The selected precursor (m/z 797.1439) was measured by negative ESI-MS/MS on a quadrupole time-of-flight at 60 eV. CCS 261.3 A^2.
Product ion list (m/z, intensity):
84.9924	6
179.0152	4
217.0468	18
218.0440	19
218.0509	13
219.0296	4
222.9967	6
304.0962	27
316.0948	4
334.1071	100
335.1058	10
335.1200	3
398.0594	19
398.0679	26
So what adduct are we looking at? [2M-H]-. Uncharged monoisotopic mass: 399.0752. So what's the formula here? C18H16F3NO4S. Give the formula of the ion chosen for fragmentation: C36H31F6N2O8S2-. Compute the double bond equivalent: 10. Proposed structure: Cc1cc(C(=O)NC2CS(=O)(=O)Cc3ccccc32)ccc1OC(F)(F)F.
